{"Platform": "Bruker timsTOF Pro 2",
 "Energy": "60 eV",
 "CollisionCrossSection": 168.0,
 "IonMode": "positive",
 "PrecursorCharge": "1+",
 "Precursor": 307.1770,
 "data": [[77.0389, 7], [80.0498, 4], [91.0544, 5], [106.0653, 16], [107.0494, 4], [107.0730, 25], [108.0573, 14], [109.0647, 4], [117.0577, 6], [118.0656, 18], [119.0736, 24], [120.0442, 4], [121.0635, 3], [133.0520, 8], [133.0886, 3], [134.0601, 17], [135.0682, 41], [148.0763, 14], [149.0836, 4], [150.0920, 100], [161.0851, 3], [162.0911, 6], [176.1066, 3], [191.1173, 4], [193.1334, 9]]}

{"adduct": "[M+H]+", "fragments": "150.0920 C9H12NO+, 148.0763 C9H10NO+, 135.0682 C6H7N4+, 134.0601 C8H8NO+, 119.0736 C8H9N+, 118.0656 C8H8N+, 107.0730 C7H9N+, 106.0653 C7H8N+", "formula": "C15H22N4O3", "groups": "amide, methoxy, aniline nitrogen, urea, benzene ring, piperazine", "smiles": "N1(c2cccc(OC)c2)CCN(C(=O)CNC(=O)NC)CC1"}
